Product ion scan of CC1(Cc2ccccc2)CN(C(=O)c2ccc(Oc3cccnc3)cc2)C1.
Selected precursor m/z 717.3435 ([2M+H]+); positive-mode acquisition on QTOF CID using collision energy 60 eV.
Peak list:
 Peak m/z       int
===================
  359.177     100.0
  198.056      57.4
  215.082      16.0
  145.102      13.9
